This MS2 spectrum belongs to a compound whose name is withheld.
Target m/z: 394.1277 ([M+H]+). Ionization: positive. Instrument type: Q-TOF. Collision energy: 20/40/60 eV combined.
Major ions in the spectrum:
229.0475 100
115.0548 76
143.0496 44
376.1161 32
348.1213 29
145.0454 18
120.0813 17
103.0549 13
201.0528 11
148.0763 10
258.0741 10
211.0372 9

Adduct [M+H]+ -> M = 394.1277 - 1.0073 = 393.1204 Da
Searched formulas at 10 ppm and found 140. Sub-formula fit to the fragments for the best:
C17H19F4NO5 +1.2 ppm, 100%
C15H16FN7O5 +1.9 ppm, 100%
C20H18F3NO4 +4.1 ppm, 100%
Explained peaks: C20H18F3NO4 ties C17H19F4NO5. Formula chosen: C20H18F3NO4 (+4.1 ppm, RDBE 11).
My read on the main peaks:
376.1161 C20H17F3NO3+, loss of water (H2O)
348.1213 C19H17F3NO2+, loss of formic acid (or H2O + CO) (CH2O2)
258.0741 C12H11F3NO2+, loss of C8H8O2
229.0475 C11H8F3O2+, loss of C9H11NO2
211.0372 C11H6F3O+, loss of C9H13NO3
201.0528 C10H8F3O+, loss of C10H11NO3
143.0496 C10H7O+, loss of C10H12F3NO3
120.0813 C8H10N+, loss of C12H9F3O4
115.0548 C9H7+, loss of C11H12F3NO4
Fragment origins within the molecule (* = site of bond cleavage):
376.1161 *C(=O)C(CNC(=O)C1CC1c1ccccc1OC(F)(F)F)c1ccccc1
348.1213 *C(CNC(=O)C1CC1c1ccccc1OC(F)(F)F)c1ccccc1
258.0741 *CNC(=O)C1CC1c1ccccc1OC(F)(F)F
229.0475 *C(=O)C1CC1c1ccccc1OC(F)(F)F
Best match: 2-phenyl-3-({2-[2-(trifluoromethoxy)phenyl]cyclopropyl}formamido)propanoic acid (C20H18F3NO4), SMILES O=C(O)C(CNC(=O)C1CC1c1ccccc1OC(F)(F)F)c1ccccc1
